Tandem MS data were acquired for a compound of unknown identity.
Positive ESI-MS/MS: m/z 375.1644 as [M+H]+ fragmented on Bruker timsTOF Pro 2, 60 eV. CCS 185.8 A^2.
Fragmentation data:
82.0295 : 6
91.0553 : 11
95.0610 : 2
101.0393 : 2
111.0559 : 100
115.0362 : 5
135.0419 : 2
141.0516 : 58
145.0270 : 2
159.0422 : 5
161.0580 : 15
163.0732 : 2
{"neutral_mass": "374.1566", "formula": "C16H21F3N4O3", "smiles": "COC1(C(F)(F)F)CC2CC1CC2NC(=O)N1CC(c2nc(C)no2)C1"}
